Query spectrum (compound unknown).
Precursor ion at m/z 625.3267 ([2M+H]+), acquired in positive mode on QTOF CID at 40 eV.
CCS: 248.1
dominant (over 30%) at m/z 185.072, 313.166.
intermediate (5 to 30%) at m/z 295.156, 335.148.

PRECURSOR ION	C34H41N8O4+
FRAGMENTS	313.166 C17H21N4O2+, 295.156 C17H19N4O+, 185.072 C11H9N2O+
FORMULA	C17H20N4O2
GROUPS	amide, lactam, benzene ring, pyrazole
SMILES	Cc1ccn(-c2ccc(C(=O)NC3CCCCNC3=O)cc2)n1
